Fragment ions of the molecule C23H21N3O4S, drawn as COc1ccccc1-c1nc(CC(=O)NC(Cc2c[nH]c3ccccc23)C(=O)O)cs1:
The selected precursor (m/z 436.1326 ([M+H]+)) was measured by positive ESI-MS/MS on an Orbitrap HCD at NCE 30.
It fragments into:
INTENSE [over 30%]: m/z 204.0478; 232.0427; 250.0532; 390.1270
MODERATE [5 to 30%]: m/z 159.0916; 188.0707; 203.0703; 204.0731
